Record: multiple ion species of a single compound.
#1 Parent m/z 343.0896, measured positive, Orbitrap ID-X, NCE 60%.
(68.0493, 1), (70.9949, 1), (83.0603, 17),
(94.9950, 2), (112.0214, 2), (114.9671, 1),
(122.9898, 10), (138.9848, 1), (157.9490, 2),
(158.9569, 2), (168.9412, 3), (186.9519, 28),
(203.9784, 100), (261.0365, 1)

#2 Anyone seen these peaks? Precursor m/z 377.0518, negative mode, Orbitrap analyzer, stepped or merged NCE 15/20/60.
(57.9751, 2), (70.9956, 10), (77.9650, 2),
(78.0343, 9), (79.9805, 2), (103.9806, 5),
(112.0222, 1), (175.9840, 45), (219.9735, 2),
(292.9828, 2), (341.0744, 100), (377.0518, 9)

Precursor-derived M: 342.0823 from 343.0896 as [M+H]+; 342.0824 from 377.0518 as [M+Cl]-.
FORMULA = C13H18N4O3S2
FRAGMENTS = from the [M+H]+ precursor, 203.9784 C6H6NO3S2+; 186.9519 C6H3O3S2+; 122.9898 C6H3OS+; 83.0603 C4H7N2+
SMILES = Cc1cc(S(N)(=O)=O)sc1C(=O)NCCCn1ccnc1C
